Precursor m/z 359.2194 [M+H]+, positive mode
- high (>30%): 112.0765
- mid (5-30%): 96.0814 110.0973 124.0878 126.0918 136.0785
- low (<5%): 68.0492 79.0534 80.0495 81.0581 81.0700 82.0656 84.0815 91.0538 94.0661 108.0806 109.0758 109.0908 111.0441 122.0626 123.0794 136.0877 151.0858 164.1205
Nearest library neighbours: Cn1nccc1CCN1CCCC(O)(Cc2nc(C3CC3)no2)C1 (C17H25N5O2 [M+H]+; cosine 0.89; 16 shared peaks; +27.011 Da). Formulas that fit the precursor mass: C18H26N6O2 (+1.1 ppm), C23H31FS (-2.6 ppm), C20H32F2OS (-5.8 ppm), C12H31ClN6O4 (+7.2 ppm); 41 CHNOPSFCl formulas within 10 ppm. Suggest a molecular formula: C18H26N6O2. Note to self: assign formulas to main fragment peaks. 112.0765 C6H10NO+, 110.0973 C7H12N+, 96.0814 C6H10N+. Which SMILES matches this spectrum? OC1(Cc2nc(C3CC3)no2)CCCN(Cc2nnc3n2CCCC3)C1. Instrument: Bruker timsTOF Pro 2. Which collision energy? 60 eV. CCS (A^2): 185.8.
